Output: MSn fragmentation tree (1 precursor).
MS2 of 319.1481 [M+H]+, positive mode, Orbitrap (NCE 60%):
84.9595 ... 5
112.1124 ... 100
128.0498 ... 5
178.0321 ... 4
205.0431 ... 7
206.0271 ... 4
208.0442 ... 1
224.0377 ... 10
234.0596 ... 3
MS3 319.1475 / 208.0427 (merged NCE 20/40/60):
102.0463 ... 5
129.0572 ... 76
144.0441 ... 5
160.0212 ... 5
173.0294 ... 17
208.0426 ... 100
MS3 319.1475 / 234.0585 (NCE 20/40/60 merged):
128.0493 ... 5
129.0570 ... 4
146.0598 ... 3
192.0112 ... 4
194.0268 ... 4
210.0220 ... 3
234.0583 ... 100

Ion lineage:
C17H23N2O2S+, minus C7H13N gives C10H10NO2S+
C17H23N2O2S+, minus C5H11N gives C12H12NO2S+
formula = C17H22N2O2S
smiles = CC(CS(=O)(=O)c1cccc2cccnc12)N1CCCCC1
